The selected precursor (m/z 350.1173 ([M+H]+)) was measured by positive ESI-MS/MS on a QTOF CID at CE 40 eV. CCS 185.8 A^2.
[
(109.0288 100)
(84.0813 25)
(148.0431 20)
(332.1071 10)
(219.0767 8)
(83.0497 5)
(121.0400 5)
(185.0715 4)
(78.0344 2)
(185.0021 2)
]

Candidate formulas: C24H15NO2 (-0.7 ppm), C16H19N3O4S (+1.1 ppm), C15H21ClFNO5 (+2.3 ppm), C13H17F2N3O6 (+4.2 ppm), C13H15N7O5 (-9.9 ppm); 85 CHNOPSFCl formulas within 10 ppm. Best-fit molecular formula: C16H19N3O4S. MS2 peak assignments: 332.1071 C16H18N3O3S+, 148.0431 C5H10NO2S+, 109.0288 C6H5O2+, 84.0813 C5H10N+, 83.0497 C5H7O+. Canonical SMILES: Cc1ccoc1C(=O)Nc1ccc(S(=O)(=O)N2CCCCC2)cn1.
